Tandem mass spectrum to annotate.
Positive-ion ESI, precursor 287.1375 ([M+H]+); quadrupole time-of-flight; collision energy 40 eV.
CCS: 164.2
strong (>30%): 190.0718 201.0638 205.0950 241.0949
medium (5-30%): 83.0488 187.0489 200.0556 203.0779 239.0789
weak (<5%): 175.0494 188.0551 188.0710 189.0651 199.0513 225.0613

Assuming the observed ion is [M+H]+, M is 287.1375 - 1.0073 = 286.1302 Da.
Of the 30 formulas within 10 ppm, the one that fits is C14H17F3N2O (+3.2 ppm, RDBE 6).
Fragment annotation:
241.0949 C12H12F3N2+, loss of C2H6O
239.0789 C12H10F3N2+, loss of C2H8O
205.0950 C9H12F3N2+, loss of C5H6O
203.0779 C9H10F3N2+, loss of C5H8O
201.0638 C9H8F3N2+, loss of C5H10O
200.0556 C9H7F3N2+, loss of C5H11O
190.0718 C8H9F3N2+, loss of C6H9O
187.0489 C8H6F3N2+, loss of C6H12O
83.0488 C5H7O+, loss of C9H11F3N2
Identified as CN(C)c1ccc(C(F)(F)F)cc1NC(=O)C1CCC1 (molecular formula C14H17F3N2O).
